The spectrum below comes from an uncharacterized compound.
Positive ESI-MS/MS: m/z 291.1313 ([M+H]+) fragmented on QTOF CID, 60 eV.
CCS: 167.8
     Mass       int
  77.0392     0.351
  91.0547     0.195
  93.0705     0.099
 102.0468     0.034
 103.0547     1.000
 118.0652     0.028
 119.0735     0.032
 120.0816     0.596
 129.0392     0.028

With [M+H]+ as the ion type, we get M = 291.1313 - 1.0073 = 290.1240.
Taking C16H16F2N2O from the 27 candidates at 10 ppm (+3.3 ppm error, RDBE 9).
Interpreting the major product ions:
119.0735 C8H9N+, loss of C8H8F2NO
103.0547 C8H7+, loss of C8H10F2N2O
102.0468 C8H6+, loss of C8H11F2N2O
91.0547 C7H7+, loss of C9H10F2N2O; benzyl/tropylium
Candidate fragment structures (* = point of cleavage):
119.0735 *C(N)Cc1ccccc1
103.0547 *C(*)Cc1ccccc1
102.0468 *C(*)Cc1ccccc1
91.0547 *Cc1ccccc1
Match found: C16H16F2N2O / CN(C(=O)C(N)Cc1ccccc1)c1ccc(F)c(F)c1
